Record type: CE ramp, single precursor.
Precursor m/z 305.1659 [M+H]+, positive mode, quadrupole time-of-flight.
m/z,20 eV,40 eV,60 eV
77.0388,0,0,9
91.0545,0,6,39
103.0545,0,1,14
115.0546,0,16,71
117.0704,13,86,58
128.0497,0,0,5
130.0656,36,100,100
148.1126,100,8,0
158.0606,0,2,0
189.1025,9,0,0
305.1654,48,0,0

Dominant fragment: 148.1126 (C10H14N+) at low energy, 130.0656 (C9H8N+) at high energy.
Question: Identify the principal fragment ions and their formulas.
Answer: 148.1126 C10H14N+; 130.0656 C9H8N+; 117.0704 C9H9+; 115.0546 C9H7+; 103.0545 C8H7+; 91.0545 C7H7+
Question: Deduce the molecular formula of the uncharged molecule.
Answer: C20H20N2O
Question: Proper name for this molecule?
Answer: N-(2,3-dihydro-1H-inden-2-yl)-2-(1H-indol-3-yl)-N-methylacetamide
Question: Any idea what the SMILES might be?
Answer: CN(C(=O)Cc1c[nH]c2ccccc12)C1Cc2ccccc2C1
